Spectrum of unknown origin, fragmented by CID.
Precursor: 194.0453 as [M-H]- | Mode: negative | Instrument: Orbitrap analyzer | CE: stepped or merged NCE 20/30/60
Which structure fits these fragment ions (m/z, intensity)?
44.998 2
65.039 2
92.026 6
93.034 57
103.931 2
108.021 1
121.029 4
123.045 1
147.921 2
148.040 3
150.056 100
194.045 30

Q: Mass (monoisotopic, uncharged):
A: 195.0532
Q: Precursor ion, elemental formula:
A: C9H8NO4-
Q: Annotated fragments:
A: 150.056 C8H8NO2-; 121.029 C7H5O2-; 93.034 C6H5O-; 92.026 C6H4O-
Q: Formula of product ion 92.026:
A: C6H4O-
Q: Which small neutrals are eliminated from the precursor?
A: CO2 (carbon dioxide) to 150.056
Q: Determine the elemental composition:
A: C9H9NO4
Q: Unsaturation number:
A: 6
Q: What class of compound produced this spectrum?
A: Benzene and substituted derivatives / Benzoic acids and derivatives
Q: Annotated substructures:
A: carboxylic acid; amide; phenol; benzene ring
Q: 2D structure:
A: O=C(O)CNC(=O)c1cccc(O)c1
Q: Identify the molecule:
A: 3-hydroxyhippuric acid
